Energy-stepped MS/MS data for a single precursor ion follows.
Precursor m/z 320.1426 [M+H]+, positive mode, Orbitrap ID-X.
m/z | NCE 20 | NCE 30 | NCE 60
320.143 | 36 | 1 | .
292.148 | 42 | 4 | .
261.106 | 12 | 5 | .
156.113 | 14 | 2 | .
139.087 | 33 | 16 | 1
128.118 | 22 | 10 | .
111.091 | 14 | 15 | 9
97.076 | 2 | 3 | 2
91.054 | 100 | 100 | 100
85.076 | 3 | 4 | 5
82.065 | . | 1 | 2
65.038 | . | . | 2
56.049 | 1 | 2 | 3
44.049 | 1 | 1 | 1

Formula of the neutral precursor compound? C16H21N3O2S
SMILES: O=C1CN(C2CN(C(=O)CSCc3ccccc3)C2)CCN1
